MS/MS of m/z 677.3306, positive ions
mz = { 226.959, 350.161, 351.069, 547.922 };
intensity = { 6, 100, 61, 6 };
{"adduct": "[2M+Na]+", "neutral_mass": "327.1695", "formula": "C17H21N5O2", "instrument": "Bruker timsTOF Pro 2", "collision_energy": "20 eV", "ccs": "255.7"}
